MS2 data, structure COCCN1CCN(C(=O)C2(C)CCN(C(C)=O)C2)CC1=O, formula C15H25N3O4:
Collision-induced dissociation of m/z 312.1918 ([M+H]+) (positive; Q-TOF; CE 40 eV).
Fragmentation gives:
moz 84.0807, y 1.00
moz 126.0788, y 0.14
moz 126.0918, y 0.10
moz 127.0862, y 0.06
CCS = 162.6
